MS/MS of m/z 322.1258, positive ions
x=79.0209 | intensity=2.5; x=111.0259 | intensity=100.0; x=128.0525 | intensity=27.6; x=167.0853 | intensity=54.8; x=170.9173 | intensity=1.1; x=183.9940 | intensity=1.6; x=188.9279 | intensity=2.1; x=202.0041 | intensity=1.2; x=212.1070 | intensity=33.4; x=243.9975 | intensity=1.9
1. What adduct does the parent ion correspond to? [M+H]+
2. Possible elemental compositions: C10H17F2N7OS (+0.6 ppm), C20H19NOS (-0.7 ppm), C14H18F3NO4 (-0.8 ppm), C9H16FN7O5 (-3.6 ppm), C8H22F2N5O2PS (-4.6 ppm); 23 CHNOPSFCl formulas within 5 ppm
3. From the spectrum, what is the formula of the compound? C20H19NOS
4. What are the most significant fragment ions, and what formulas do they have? 212.1070 C14H14NO+, 167.0853 C13H11+, 128.0525 C6H10NS+, 111.0259 C6H7S+
5. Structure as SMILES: O=C(Cc1ccc(-c2ccccc2)cc1)NCCc1cccs1
6. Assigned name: 2-[1,1'-biphenyl]-4-yl-N-[2-(2-thienyl)ethyl]acetamide
7. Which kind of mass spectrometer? Orbitrap ID-X
8. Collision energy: NCE 30
